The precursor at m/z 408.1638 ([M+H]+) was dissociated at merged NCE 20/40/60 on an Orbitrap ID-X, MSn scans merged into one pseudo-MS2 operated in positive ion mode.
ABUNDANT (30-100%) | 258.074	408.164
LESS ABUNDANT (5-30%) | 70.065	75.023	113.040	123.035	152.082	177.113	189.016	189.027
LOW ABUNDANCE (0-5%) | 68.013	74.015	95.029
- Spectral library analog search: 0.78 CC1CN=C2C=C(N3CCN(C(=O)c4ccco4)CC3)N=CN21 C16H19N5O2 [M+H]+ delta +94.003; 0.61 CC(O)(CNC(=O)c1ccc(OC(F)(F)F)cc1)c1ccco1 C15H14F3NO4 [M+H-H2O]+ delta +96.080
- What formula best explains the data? C19H20F3N5O2
- Fragment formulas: 258.074 C12H11F3NO2+, 189.016 C8H4F3O2+, 177.113 C9H13N4+, 75.023 C6H3+, 70.065 C4H8N+
- So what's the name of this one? 1-{3-METHYL-2H,3H-IMIDAZO[1,2-C]PYRIMIDIN-7-YL}-4-[3-(TRIFLUOROMETHOXY)BENZOYL]PIPERAZINE
- Tentative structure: CC1CN=C2C=C(N3CCN(C(=O)c4cccc(OC(F)(F)F)c4)CC3)N=CN21
